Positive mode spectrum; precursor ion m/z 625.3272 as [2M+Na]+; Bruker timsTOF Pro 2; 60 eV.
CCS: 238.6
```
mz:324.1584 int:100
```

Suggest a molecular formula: C18H23NO3
What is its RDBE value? 8
Q: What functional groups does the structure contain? carboxylic acid; amide; benzene ring; piperidine
Report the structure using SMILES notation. C1CCC(C)(C(=O)N2CCC(C(=O)O)CC2)c2ccccc21
